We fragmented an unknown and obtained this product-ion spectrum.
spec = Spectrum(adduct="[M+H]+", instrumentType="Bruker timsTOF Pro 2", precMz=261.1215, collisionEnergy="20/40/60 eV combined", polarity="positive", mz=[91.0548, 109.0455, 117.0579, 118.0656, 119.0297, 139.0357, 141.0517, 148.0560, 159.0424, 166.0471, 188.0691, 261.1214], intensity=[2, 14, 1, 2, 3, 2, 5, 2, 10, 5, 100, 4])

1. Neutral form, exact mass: 260.1136
2. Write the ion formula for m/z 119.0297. C8H4F+
3. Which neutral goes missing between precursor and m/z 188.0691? C3H7NO
4. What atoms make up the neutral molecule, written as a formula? C12H15F3N2O
5. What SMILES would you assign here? CCNC(=O)CNc1cccc(C(F)(F)F)c1C
